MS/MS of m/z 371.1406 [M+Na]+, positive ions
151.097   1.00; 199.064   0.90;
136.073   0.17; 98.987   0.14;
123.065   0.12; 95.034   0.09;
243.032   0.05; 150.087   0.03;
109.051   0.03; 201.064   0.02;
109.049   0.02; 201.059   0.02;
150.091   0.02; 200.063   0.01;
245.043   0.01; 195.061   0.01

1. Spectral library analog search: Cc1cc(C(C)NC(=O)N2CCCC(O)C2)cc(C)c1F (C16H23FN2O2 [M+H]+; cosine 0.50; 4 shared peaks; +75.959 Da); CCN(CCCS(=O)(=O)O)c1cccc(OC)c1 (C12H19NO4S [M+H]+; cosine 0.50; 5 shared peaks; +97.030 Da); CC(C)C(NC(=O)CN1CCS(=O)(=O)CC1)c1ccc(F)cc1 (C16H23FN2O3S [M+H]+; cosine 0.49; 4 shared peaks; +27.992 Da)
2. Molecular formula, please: C18H24N2O3S
3. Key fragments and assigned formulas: 199.064 C7H14NNaO2S+, 151.097 C7H14NNaO+, 136.073 C6H11NNaO+, 123.065 C5H10NNaO+, 98.987 C2H4NaOS+, 95.034 C3H6NNaO+
4. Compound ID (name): N-tert-butyl-2-{[2-(4-methylphenyl)-1,3-oxazol-4-yl]methanesulfinyl}propanamide
5. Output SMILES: Cc1ccc(-c2nc(CS(=O)C(C)C(=O)NC(C)(C)C)co2)cc1
6. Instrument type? Bruker timsTOF Pro 2
7. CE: 40 eV
8. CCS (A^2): 191.5
